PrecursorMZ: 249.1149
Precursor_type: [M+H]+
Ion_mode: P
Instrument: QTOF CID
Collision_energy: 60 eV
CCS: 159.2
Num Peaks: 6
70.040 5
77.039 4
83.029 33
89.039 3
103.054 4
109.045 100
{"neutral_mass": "248.1073", "formula": "C12H13FN4O", "fragments": "109.045 C7H6F+; 77.039 C6H5+; 70.040 C2H4N3+", "diagnostic_ions": "109.045 = fluorobenzyl; 77.039 = phenyl", "smiles": "CC(C(=O)NCc1ccccc1F)n1cncn1"}
